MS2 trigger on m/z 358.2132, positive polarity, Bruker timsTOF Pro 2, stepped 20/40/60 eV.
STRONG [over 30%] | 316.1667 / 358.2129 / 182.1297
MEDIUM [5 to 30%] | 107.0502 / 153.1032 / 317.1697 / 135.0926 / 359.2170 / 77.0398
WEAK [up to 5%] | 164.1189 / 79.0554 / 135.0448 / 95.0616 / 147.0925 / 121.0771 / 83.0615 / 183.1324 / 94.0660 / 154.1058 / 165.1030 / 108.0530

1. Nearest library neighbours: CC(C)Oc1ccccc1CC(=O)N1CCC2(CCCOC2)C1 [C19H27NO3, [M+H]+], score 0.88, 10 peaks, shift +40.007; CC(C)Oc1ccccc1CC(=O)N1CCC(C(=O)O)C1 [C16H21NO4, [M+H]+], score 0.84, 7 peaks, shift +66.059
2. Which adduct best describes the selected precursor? [M+H]+
3. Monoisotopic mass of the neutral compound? 357.2052
4. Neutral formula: C20H27N3O3
5. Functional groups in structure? amide; alcohol; benzene ring; pyrrolidine; pyrazole
6. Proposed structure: CC(C)Oc1ccccc1CC(=O)N1CC(CO)C(c2cnn(C)c2)C1
